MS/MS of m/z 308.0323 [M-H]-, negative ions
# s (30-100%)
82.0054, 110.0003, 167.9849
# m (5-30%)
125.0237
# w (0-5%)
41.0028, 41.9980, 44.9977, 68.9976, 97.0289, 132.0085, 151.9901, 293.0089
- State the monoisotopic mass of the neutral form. 309.0404
- Formula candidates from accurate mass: C7H15Cl2F2N5S (+0.8 ppm), C12H14ClF2NO2S (-2.0 ppm), C14H12ClNO5 (-2.7 ppm); 30 CHNOPSFCl formulas within 5 ppm
- Elemental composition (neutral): C14H12ClNO5
- Which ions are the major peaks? 167.9849 C7H3ClNO2-, 125.0237 C6H5O3-
- Assigned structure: COc1ccc(NC(=O)c2cc(=O)c(OC)co2)cc1Cl
- Which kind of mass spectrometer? Orbitrap ID-X
- CE: 60% (normalized)
